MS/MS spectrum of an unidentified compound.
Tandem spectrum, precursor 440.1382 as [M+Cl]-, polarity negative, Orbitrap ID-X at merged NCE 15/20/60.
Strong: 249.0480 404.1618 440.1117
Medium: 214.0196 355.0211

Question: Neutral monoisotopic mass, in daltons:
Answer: 405.1689
Question: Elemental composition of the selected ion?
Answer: C23H23ClN3O4-
Question: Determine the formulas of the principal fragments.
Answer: 404.1618 C23H22N3O4-
Question: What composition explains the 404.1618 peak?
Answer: C23H22N3O4-
Question: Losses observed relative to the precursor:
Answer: ClH (hydrogen chloride) to 404.1618
Question: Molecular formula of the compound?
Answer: C23H23N3O4
Question: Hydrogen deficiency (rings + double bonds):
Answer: 14
Question: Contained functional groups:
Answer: amide; lactam; imide; benzene ring
Question: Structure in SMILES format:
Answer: CC(C)CN1C(=O)CCc2cc(NC(=O)CN3C(=O)c4ccccc4C3=O)ccc21
